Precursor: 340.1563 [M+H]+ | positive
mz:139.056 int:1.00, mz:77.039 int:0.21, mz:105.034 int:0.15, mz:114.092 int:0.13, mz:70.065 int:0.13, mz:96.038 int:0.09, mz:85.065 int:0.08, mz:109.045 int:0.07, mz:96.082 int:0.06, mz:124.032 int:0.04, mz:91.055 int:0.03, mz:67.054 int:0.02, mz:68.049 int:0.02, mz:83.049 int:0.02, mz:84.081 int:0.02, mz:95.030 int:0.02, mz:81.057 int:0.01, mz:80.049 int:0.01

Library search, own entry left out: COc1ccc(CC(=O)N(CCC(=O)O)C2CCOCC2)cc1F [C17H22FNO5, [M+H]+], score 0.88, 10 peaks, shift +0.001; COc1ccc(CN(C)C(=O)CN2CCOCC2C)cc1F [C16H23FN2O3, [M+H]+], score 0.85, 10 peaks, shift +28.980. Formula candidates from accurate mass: C17H22FNO5 (+2.4 ppm), C20H22ClN3 (-3.5 ppm), C16H23FN3O2P (-6.4 ppm); 43 CHNOPSFCl formulas within 10 ppm. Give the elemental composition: C17H22FNO5. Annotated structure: c1c(CC(=O)N(CCC(=O)O)CC2CCCO2)ccc(OC)c1F. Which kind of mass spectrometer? Bruker timsTOF Pro 2. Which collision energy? 60 eV. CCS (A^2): 178.3.
